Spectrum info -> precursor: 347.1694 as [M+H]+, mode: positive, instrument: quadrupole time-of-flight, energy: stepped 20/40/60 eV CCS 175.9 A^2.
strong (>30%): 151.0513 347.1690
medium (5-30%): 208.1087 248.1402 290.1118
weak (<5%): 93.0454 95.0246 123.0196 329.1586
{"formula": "C15H21F3N4O2", "groups": "amide, tertiary amine, piperazine, pyrazole, trifluoromethyl", "smiles": "CC1CN(C(=O)c2cc3n(n2)CCCO3)CC(C)N1CC(F)(F)F"}
